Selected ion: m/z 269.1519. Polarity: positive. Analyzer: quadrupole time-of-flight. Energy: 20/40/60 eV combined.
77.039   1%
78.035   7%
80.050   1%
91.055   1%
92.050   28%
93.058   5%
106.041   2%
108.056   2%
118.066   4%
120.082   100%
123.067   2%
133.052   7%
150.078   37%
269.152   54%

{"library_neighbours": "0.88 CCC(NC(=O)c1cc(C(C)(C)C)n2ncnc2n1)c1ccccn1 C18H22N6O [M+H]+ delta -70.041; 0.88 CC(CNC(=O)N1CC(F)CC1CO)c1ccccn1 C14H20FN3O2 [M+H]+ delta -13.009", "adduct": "[M+H]+", "candidate_formulas": "C16H19F3 (+2.8 ppm), C13H21ClN4 (-3.2 ppm), C14H16N6 (+3.7 ppm), C9H22FN4O2P (-6.8 ppm); 20 CHNOPSFCl formulas within 10 ppm", "formula": "C14H16N6", "fragments": "150.078 C6H8N5+; 133.052 C6H5N4+; 120.082 C8H10N+; 92.050 C6H6N+; 78.035 C5H4N+", "rdbe": "10", "smiles": "CCC(Nc1ncnc2c1ncn2C)c1ccccn1"}
